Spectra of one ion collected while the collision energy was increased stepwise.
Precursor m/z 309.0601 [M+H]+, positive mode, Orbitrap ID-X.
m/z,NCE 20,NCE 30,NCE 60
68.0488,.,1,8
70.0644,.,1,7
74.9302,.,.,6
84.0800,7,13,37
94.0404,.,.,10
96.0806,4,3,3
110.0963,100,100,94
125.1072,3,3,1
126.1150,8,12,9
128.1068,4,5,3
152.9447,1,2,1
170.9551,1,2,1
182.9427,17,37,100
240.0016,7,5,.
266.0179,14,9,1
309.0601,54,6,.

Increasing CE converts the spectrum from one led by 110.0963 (C7H12N+) to one led by 182.9427 (C7H4BrO+).
1. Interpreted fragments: 266.0179 C12H13BrNO+, 182.9427 C7H4BrO+, 126.1150 C7H14N2+, 110.0963 C7H12N+, 84.0800 C5H10N+
2. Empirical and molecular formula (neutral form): C14H17BrN2O
3. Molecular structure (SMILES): c1cccc(C(=O)N2CC(N3CCCC3)C2)c1Br
